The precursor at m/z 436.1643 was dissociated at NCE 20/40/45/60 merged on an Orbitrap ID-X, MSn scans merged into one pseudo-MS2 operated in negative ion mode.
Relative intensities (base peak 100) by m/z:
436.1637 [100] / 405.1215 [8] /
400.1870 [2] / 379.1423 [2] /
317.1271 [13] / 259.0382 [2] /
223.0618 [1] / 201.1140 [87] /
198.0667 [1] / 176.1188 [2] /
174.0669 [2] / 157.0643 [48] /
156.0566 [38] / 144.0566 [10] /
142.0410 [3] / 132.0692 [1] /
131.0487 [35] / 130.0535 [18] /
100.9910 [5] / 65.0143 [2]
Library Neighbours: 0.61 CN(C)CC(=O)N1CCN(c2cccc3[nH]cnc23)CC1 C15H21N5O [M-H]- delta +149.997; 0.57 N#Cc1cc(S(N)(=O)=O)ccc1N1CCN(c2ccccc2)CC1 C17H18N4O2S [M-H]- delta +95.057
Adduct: [M-H]-
Candidate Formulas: C16H25F2N5O7 (-1.4 ppm), C14H34Cl2N5O4P (-2.2 ppm), C22H24ClN7O (-3.5 ppm), C23H27F3NO2P (-3.6 ppm); 87 CHNOPSFCl formulas within 5 ppm
Formula: C22H24ClN7O
Smiles: CNC(=O)c1ccccc1Nc1nc(Nc2ccc(N3CCNCC3)cc2)ncc1Cl
